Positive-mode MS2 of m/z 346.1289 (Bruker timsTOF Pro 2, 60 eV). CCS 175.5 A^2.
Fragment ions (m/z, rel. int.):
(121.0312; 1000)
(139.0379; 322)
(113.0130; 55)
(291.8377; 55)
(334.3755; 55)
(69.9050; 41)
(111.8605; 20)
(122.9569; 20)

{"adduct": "[M+H]+", "neutral_mass": "345.1212", "formula": "C18H19NO6", "fragments": "121.0312 C7H5O2+", "smiles": "COc1ccc2c(c1)OCC(C(=O)NCc1cc(C(=O)O)c(C)o1)C2"}
